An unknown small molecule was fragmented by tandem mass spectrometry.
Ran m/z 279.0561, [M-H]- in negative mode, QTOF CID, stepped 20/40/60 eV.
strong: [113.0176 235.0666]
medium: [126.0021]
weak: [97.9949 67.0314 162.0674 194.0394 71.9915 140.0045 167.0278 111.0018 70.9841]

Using [M-H]-, the arithmetic 279.0561 + 1.0073 gives 280.0634 Da for M.
Entry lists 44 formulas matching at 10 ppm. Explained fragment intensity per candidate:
C11H12N4O3S +1.3 ppm, 100%
C8H13FN4O4S -2.8 ppm, 100%
C9H17N2O4PS -4.6 ppm, 100%
C8H10F2N4O5 +5.2 ppm, 98%
C10H17ClN2O3S -5.2 ppm, 99%
Candidate C11H12N4O3S preferred (+1.3 ppm, RDBE 8); candidates such as C8H13FN4O4S achieve the same coverage only with more heteroatom kinds.
Breaking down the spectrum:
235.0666 C10H11N4OS-, loss of carbon dioxide (CO2)
126.0021 C5H4NOS-, loss of C6H7N3O2
113.0176 C4H5N2S-, loss of C7H6N2O3
Q: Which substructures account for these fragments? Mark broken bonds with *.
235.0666 *c1csc(CNC(=O)C(C)n2cccn2)n1
126.0021 *Cc1nc(C(*)=O)cs1
113.0176 *NCc1nc(*)cs1
Structure: CC(C(=O)NCc1nc(C(=O)O)cs1)n1cccn1 (C11H12N4O3S).
